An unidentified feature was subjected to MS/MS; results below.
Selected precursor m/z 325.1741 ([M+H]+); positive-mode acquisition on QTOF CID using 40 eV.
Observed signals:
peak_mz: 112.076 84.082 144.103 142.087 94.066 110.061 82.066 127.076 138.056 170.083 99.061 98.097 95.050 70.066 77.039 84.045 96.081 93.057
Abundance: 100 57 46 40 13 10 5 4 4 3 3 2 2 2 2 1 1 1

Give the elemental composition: C14H23F3N2O3. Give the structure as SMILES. CCC(C)C(NC(=O)N1CCC(C(=O)OC)CC1)C(F)(F)F.
